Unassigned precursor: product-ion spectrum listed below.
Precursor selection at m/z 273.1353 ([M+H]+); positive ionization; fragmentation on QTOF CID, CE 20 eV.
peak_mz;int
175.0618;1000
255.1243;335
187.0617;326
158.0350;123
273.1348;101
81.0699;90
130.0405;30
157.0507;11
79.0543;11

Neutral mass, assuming [M+H]+: 273.1353 - 1.0073 = 272.1280 Da.
Entry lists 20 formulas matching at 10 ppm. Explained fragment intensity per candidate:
C6H18ClFN8O +1.5 ppm, 93%
C14H16N4O2 +2.6 ppm, 100%
C12H21N2O3P -3.5 ppm, 100%
C13H21ClN2O2 -4.2 ppm, 99%
C13H20O6 +7.5 ppm, 92%
Rather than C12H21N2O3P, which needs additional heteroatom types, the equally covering C14H16N4O2 is selected (+2.6 ppm, RDBE 9).
Can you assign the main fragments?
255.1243 C14H15N4O+, loss of water (H2O)
187.0617 C9H7N4O+, loss of C5H10O
175.0618 C8H7N4O+, loss of C6H10O
158.0350 C8H4N3O+, loss of C6H13NO
81.0699 C6H9+, loss of C8H8N4O2
Which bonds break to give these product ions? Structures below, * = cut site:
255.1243 *C1CCCC1CNC(=O)c1nnc2ccccc2n1
187.0617 *CNC(=O)c1nnc2ccccc2n1
175.0618 *NC(=O)c1nnc2ccccc2n1
158.0350 *C(=O)c1nnc2ccccc2n1
Annotated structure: N-{[(1R,2S)-2-hydroxycyclopentyl]methyl}-1,2,4-benzotriazine-3-carboxamide (C14H16N4O2), O=C(NCC1CCCC1O)c1nnc2ccccc2n1
